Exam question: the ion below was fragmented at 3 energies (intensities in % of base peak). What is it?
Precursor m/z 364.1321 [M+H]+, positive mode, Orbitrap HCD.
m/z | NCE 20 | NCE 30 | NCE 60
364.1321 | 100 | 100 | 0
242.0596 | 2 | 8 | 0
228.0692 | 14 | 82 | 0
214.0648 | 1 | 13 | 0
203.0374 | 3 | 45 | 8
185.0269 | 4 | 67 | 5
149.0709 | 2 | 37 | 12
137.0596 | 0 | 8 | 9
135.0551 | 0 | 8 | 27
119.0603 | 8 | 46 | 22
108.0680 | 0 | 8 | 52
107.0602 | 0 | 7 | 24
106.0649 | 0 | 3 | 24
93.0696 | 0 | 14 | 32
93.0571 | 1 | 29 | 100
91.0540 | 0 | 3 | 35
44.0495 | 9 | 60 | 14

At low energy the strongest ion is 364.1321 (C17H22N3O4S+), but at high energy 93.0571 (C6H7N+) outgrows it.
fragments: 228.0692 C10H14NO3S+, 185.0269 C8H9O3S+, 149.0709 C8H9N2O+, 135.0551 C7H7N2O+, 119.0603 C7H7N2+, 108.0680 C6H8N2+, 107.0602 C6H7N2+, 93.0696 C7H9+
formula: C17H21N3O4S
smiles: CN(CC(=O)NCc1ccncc1)S(=O)(=O)c1cc(C)ccc1OC
name: 2-[[(2-methoxy-5-methylphenyl)sulfonyl](methyl)amino]-N-(4-pyridinylmethyl)acetamide
